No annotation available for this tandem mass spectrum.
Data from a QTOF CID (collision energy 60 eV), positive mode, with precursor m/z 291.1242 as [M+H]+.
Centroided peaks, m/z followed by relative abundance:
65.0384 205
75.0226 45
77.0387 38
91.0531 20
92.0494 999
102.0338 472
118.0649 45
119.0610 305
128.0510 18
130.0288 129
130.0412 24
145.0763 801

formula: C17H14N4O
smiles: CC(NC(=O)c1ccc(C#N)cc1)c1nc2ccccc2[nH]1
